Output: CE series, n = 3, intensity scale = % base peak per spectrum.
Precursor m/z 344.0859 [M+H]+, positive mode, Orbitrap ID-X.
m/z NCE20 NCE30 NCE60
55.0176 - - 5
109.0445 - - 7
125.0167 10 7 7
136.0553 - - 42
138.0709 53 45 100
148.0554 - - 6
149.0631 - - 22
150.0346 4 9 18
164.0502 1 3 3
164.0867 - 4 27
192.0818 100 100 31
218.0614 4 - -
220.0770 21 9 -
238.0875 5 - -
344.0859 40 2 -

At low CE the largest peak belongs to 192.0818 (C11H11FNO+); by high CE, 138.0709 (C8H9FN+) is largest.
Key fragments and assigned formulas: 192.0818 C11H11FNO+; 164.0867 C10H11FN+; 150.0346 C8H5FNO+; 138.0709 C8H9FN+; 136.0553 C8H7FN+; 125.0167 C5H5N2S+. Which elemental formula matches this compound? C17H14FN3O2S. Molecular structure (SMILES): c1(C)ccc(N2CC(c3nc(-c4cccs4)no3)CC2=O)cc1F.
